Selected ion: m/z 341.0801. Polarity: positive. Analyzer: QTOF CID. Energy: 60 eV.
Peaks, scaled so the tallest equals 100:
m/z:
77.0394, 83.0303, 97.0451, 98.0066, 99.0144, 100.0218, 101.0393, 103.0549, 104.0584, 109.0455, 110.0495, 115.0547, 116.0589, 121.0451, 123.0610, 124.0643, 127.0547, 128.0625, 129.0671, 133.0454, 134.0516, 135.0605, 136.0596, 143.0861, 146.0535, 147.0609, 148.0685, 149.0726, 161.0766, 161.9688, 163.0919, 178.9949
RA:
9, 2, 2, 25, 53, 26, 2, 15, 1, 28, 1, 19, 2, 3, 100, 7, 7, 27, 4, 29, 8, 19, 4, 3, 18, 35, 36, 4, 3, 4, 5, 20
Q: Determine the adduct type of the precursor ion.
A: [M+H]+
Q: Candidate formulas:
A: C17H12F4O3 (+1.7 ppm), C15H17FN2O2S2 (+3.8 ppm), C19H13FO5 (-5.5 ppm), C12H21ClF4S2 (+5.6 ppm), C10H17F5N2OS2 (+7.6 ppm); 115 CHNOPSFCl formulas within 10 ppm
Q: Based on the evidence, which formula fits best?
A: C15H17FN2O2S2
Q: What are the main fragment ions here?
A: 148.0685 C10H9F+; 147.0609 C10H8F+; 135.0605 C9H8F+; 133.0454 C9H6F+; 128.0625 C10H8+; 123.0610 C8H8F+; 109.0455 C7H6F+; 100.0218 C4H6NS+
Q: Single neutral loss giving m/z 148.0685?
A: C5H9N2O2S2
Q: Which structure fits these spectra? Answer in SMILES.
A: Cc1ncc(S(=O)(=O)N2CCCC2c2ccc(F)cc2C)s1
